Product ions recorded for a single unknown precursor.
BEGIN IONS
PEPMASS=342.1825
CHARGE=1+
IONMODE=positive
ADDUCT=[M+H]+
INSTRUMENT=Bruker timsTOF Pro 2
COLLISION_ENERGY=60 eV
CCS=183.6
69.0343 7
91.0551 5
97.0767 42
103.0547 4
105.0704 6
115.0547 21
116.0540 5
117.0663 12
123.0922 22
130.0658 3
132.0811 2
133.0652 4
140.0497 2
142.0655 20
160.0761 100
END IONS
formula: C19H23N3O3
smiles: Cc1cc(C)n(C(C)CC(=O)N2CCc3cccc(C(=O)O)c3C2)n1
